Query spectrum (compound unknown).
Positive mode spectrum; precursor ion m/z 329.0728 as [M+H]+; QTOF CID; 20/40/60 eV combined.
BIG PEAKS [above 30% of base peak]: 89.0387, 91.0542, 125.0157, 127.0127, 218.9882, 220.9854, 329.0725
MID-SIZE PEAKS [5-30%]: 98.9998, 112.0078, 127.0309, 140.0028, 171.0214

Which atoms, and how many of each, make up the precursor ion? C14H18ClN2O3S+. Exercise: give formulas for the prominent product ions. 218.9882 C8H8ClO3S+; 140.0028 C7H5ClO+; 127.0309 C7H8Cl+; 125.0157 C7H6Cl+; 91.0542 C7H7+; 89.0387 C7H5+. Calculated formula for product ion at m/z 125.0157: C7H6Cl+. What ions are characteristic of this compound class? 125.0157 = chlorobenzyl. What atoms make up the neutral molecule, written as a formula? C14H17ClN2O3S. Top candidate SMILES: c1(C)cc(OC)c(S(=O)(=O)n2ccnc2C(C)C)cc1Cl.
